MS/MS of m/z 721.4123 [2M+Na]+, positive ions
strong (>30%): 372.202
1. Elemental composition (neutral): C17H27N5O3
2. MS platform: Bruker timsTOF Pro 2
3. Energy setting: 20/40/60 eV combined
4. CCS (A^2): 265.8
